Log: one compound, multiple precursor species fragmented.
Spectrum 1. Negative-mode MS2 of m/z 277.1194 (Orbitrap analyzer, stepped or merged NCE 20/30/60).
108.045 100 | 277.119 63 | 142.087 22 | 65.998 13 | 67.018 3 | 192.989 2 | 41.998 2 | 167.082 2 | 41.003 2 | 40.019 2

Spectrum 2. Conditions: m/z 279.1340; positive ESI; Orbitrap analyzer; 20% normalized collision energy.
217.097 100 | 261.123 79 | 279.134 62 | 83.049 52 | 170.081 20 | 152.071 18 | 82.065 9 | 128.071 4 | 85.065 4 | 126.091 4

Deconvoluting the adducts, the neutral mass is 278.1267 from 277.1194 as [M-H]-; 278.1267 from 279.1340 as [M+H]+.
1. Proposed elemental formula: C14H18N2O4
2. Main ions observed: from the [M-H]- precursor, 142.087 C7H12NO2-, 108.045 C6H6NO-, 65.998 C3NO-
3. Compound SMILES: O=C(c1cc(C2CC2)on1)N1CCC(CC(=O)O)CC1
